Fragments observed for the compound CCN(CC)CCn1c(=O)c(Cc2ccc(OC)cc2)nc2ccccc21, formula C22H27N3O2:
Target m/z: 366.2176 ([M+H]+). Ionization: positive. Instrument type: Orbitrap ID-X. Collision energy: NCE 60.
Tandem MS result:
121.0647 100 C8H9O+
293.1283 41 C18H17N2O2+
100.1120 25 C6H14N+
157.0759 24 C10H9N2+
278.1048 21 C17H14N2O2+
222.0787 12 C14H10N2O+
72.0807 10 C4H10N+
249.1019 10 C16H13N2O+
